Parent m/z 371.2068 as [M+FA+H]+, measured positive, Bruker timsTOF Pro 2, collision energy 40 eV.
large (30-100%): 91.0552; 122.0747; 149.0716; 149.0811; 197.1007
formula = C19H24N4O
smiles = N(c1ccc(CNC(N)=O)cc1)C1CCN(c2ccccc2)CC1
